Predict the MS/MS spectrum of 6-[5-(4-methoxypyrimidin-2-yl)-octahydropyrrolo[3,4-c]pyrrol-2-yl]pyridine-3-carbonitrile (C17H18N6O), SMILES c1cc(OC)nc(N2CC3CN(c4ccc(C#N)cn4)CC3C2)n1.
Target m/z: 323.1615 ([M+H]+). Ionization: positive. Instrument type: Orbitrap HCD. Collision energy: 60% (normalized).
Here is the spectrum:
│ peak_mz │ I │
│ 44.0493 │ 28 │
│ 67.0539 │ 17 │
│ 70.0284 │ 17 │
│ 79.0538 │ 18 │
│ 109.0394 │ 94 │
│ 111.0550 │ 32 │
│ 120.0554 │ 17 │
│ 132.0555 │ 64 │
│ 138.0661 │ 100 │
│ 146.0712 │ 96 │
│ 152.0817 │ 94 │
│ 182.0715 │ 15 │
│ 184.0872 │ 19 │
│ 198.1027 │ 22 │
│ 204.1136 │ 14 │
│ 323.1631 │ 19 │
